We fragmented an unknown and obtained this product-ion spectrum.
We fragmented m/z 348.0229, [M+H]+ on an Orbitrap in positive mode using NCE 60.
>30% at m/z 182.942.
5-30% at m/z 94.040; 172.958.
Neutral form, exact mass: 347.0157. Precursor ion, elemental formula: C16H15BrNO3+. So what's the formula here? C16H14BrNO3. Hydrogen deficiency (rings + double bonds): 10. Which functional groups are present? ester; amide; benzene ring; aryl bromide. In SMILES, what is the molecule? c1cccc(C(=O)Oc2ccc(NC(=O)CC)cc2)c1Br.
